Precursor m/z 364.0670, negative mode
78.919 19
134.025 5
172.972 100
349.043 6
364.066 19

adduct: [M-H]-
neutral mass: 365.0739
formula: C16H20BrN3O2
rdbe: 8
smiles: COc1ccc(NC(=O)CC(C)n2nc(C)c(Br)c2C)cc1
instrument: Bruker timsTOF Pro 2
collision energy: stepped 20/40/60 eV
ccs: 187.7
